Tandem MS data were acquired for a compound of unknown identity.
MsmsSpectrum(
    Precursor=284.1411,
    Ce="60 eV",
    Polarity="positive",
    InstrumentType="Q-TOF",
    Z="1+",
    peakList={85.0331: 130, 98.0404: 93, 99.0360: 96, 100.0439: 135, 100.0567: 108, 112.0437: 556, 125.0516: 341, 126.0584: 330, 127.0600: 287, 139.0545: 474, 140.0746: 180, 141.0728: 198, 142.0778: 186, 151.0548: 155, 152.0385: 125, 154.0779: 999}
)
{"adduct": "[M+H]+", "formula": "C13H18FN3O3", "smiles": "O=C(OC)C1CN(c2ncnc(CC)c2F)CC(C)O1", "name": "methyl (2R,6R)-4-(6-ethyl-5-fluoropyrimidin-4-yl)-6-methylmorpholine-2-carboxylate"}
